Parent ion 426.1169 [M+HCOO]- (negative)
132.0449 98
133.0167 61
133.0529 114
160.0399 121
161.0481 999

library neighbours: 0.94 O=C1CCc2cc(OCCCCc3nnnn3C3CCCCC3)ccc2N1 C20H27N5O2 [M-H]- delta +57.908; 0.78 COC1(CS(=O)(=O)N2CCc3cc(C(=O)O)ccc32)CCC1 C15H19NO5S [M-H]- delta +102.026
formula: C19H18F3NO4
fragments: 161.0481 C9H7NO2-; 160.0399 C9H6NO2-; 133.0529 C8H7NO-
smiles: N1C(=O)CCc2cc(OCC(O)COc3cccc(C(F)(F)F)c3)ccc21
instrument: Bruker timsTOF Pro 2
collision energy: 60 eV
ccs: 194.6
